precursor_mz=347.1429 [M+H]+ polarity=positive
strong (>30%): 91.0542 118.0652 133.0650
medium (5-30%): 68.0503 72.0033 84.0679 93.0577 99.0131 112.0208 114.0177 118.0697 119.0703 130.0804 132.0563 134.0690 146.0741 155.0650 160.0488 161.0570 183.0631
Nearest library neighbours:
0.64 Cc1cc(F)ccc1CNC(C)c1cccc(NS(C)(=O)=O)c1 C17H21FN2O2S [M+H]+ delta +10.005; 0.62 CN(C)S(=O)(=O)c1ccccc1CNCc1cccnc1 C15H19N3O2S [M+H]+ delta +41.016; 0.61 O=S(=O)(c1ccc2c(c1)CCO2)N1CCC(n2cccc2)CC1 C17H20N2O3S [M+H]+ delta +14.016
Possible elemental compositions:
C18H22N2O3S (+1.5 ppm), C15H21ClF2N4O (-4.5 ppm), C15H20F2N2O5 (+4.6 ppm); 78 CHNOPSFCl formulas within 10 ppm
Give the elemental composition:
C18H22N2O3S
For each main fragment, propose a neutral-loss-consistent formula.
112.0208 C5H6NS+, 93.0577 C6H7N+, 91.0542 C7H7+, 68.0503 C4H6N+
What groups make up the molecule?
carboxylic acid; amide; benzene ring; thiazole
Report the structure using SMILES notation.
CCN(CC(C)C(=O)O)C(=O)c1sc(Cc2ccccc2)nc1C
Instrument:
Bruker timsTOF Pro 2
Collision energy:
60 eV
CCS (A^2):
183.0
